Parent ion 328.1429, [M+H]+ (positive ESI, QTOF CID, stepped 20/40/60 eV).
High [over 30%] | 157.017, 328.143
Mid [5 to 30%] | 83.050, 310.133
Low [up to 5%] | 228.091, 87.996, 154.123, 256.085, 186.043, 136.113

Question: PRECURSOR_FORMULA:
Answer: C15H23ClN3O3+
Question: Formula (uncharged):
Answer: C15H22ClN3O3
Question: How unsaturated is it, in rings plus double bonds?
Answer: 6
Question: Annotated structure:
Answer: Cc1c(Cl)c(C(=O)N2CC(C)(C)OC3(CCOC3)C2)nn1C
Question: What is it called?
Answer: 9-(4-chloro-1,5-dimethyl-1H-pyrazole-3-carbonyl)-7,7-dimethyl-2,6-dioxa-9-azaspiro[4.5]decane
